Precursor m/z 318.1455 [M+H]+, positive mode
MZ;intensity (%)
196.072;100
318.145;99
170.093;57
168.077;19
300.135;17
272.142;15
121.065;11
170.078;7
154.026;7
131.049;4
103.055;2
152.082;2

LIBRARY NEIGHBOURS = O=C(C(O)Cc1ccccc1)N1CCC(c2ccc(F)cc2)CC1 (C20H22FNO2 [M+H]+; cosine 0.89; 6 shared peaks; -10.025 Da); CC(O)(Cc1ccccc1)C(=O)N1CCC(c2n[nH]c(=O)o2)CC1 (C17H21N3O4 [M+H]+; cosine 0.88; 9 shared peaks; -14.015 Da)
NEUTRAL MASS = 317.1376
FORMULA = C16H19N3O4
FRAGMENTS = 300.135 C16H18N3O3+; 272.142 C15H18N3O2+; 196.072 C8H10N3O3+; 170.093 C7H12N3O2+; 168.077 C7H10N3O2+; 131.049 C9H7O+; 121.065 C8H9O+
GROUPS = amide, alcohol, benzene ring, piperidine
SMILES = O=C(C(O)Cc1ccccc1)N1CCC(c2n[nH]c(=O)o2)CC1
INSTRUMENT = Bruker timsTOF Pro 2
COLLISION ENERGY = 20 eV
CCS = 169.6
